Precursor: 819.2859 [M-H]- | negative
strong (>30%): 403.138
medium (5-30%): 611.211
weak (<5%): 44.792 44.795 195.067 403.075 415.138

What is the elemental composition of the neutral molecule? C43H48O16. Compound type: Diphenylmethanes. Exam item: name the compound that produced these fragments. Dryocrassin ABBA. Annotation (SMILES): CCCC(=O)c1c(O)c(CC2=C(O)C(C)(C)C(=O)C(C(C)=O)=C2O)c(O)c(Cc2c(O)c(CC3=C(O)C(C)(C)C(=O)C(C(C)=O)=C3O)c(O)c(C(=O)CCC)c2O)c1O. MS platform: Orbitrap ID-X. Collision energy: NCE 15.
